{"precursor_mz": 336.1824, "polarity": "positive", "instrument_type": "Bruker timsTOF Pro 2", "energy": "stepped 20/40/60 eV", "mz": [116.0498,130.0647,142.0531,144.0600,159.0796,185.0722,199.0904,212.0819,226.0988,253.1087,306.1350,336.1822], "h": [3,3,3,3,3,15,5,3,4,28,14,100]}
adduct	[M+H]+
neutral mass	335.1746
precursor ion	C19H22N5O+
fragments	306.1350 C17H16N5O+; 226.0988 C13H12N3O+; 185.0722 C11H9N2O+; 116.0498 C8H6N+
formula	C19H21N5O
rdbe	12
groups	aniline nitrogen, benzene ring, pyrimidine
smiles	CCC(C)c1nccc(Nc2ccc(Oc3ccc(C)nn3)cc2)n1
